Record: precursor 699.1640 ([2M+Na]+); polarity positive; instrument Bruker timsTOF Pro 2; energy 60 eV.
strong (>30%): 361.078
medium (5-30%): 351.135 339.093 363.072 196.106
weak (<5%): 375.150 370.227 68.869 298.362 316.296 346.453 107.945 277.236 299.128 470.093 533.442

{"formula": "C14H18N4O2S2", "precursor_ion": "C28H36N8NaO4S4+", "groups": "sulfonamide; piperidine; thiazole; pyrimidine", "smiles": "Cc1nc(C)c(S(=O)(=O)N2CCC(c3ncccn3)CC2)s1"}
